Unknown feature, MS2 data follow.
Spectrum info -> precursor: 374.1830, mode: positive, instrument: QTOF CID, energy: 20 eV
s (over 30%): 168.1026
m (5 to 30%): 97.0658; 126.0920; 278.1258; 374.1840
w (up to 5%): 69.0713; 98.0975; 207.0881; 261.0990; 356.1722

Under [M+H]+, neutral M equals 374.1830 - 1.0073 = 373.1757 Da.
Mass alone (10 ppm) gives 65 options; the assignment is C18H23N5O4, error +1.9 ppm, RDBE 10.
Working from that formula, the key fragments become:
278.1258 C12H16N5O3+, loss of C6H8O
261.0990 C12H13N4O3+, loss of C6H11NO
207.0881 C9H11N4O2+, loss of C9H13NO2
168.1026 C9H14NO2+, loss of C9H10N4O2
126.0920 C7H12NO+, loss of C11H12N4O3
97.0658 C6H9O+, loss of C12H15N5O3
Matched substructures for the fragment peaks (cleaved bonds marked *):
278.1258 *NCCC(=O)Nc1cnc2c(c1)c(=O)n(C)c(=O)n2C
261.0990 *CCC(=O)Nc1cnc2c(c1)c(=O)n(C)c(=O)n2C
207.0881 *Nc1cnc2c(c1)c(=O)n(C)c(=O)n2C
168.1026 *C(=O)CCNC(=O)C1CCCC1
The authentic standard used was 3-(cyclopentylformamido)-N-{1,3-dimethyl-2,4-dioxo-1H,2H,3H,4H-pyrido[2,3-d]pyrimidin-6-yl}propanamide, C18H23N5O4, SMILES N(CCC(=O)Nc1cnc2c(c1)c(=O)n(C)c(=O)n2C)C(=O)C1CCCC1.
